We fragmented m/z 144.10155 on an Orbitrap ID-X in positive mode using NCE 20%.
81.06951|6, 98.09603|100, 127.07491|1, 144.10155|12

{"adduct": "[M+H]+", "candidate_formulas": "C7H13NO2 (-2.5 ppm)", "formula": "C7H13NO2", "fragments": "98.09603 C6H12N+, 81.06951 C6H9+", "class": "Organic acids and derivatives / Carboxylic acids and derivatives", "groups": "carboxylic acid, primary amine", "smiles": "NC1(C(=O)O)CCCCC1", "name": "1-Aminocyclohexanecarboxylic acid"}
